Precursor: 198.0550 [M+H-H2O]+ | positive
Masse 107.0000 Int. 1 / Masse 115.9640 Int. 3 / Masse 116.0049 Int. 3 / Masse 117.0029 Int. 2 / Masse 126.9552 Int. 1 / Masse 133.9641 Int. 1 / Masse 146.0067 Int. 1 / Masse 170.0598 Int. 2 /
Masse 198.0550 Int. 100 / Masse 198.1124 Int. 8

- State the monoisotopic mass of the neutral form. 215.0582
- What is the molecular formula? C12H9NO3
- Formula, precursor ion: C12H8NO2+
- Detected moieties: carboxylic acid; benzene ring; pyridine
- Which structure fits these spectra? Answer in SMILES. O=C(O)c1ccccc1Oc1ccccn1
- What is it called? 2-(pyridin-2-yloxy)benzoic acid
- MS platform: Orbitrap ID-X
- Which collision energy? NCE 20%
